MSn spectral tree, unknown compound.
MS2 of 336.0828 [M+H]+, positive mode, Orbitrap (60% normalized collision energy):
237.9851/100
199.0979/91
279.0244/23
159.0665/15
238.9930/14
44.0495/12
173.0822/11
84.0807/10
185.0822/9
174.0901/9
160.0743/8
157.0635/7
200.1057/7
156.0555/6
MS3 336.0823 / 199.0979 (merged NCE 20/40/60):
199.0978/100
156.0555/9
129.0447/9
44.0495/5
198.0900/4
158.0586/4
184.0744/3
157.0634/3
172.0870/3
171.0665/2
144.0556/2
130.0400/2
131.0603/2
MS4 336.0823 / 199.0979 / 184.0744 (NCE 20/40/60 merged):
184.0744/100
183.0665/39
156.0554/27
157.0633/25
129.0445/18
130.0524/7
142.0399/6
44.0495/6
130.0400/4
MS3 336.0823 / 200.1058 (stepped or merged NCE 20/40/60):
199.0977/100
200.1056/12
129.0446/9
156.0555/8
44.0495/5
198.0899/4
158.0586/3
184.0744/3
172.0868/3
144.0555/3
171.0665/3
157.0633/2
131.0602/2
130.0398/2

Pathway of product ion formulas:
C14H19BrN5+, minus C3H8BrN gives C11H11N4+, minus CH3 gives C10H8N4+
C14H19BrN5+, minus C3H7BrN gives C11H12N4+
Molecular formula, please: C14H18BrN5
Inferred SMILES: CN1CCN(c2ncnc3c2c(Br)cn3C2CC2)CC1
